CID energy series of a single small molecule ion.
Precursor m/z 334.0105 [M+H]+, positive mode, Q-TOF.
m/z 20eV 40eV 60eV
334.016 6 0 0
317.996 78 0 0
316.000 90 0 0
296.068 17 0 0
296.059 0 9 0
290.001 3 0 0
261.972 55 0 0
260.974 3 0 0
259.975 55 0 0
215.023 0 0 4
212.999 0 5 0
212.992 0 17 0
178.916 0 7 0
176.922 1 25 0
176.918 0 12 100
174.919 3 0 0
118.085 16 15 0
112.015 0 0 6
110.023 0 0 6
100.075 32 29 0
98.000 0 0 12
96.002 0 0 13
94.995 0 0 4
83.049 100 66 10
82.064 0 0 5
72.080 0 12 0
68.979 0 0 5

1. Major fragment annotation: 316.000 C12H15BrNO2S+; 118.085 C5H12NO2+; 100.075 C5H10NO+; 96.002 C5H4S+; 83.049 C5H7O+; 72.080 C4H10N+
2. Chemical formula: C12H16BrNO3S
3. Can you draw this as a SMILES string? OC(=O)C(C)C(C)NC(=O)CCc1cc(Br)cs1
